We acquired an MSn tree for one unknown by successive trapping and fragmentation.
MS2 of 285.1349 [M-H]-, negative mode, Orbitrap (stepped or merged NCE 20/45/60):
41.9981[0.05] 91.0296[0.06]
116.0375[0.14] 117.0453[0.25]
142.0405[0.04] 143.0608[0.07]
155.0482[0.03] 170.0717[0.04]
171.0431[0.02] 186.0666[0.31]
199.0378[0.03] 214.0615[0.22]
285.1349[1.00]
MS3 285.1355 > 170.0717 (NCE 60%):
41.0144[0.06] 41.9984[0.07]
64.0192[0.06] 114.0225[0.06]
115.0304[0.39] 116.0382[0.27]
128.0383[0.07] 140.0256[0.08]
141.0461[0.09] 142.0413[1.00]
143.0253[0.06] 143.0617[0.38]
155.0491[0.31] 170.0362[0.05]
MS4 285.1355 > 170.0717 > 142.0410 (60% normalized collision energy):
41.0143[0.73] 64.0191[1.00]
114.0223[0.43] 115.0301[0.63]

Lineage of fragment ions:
C15H17N4O2- -(C5H9NO2)-> C10H8N3- -(C2H4)-> C8H4N3-
{"formula": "C15H18N4O2", "name": "N-[1-oxo-1-(pyrrolidin-1-yl)propan-2-yl]-1H-indazole-6-carboxamide", "smiles": "CC(NC(=O)c1ccc2cn[nH]c2c1)C(=O)N1CCCC1"}
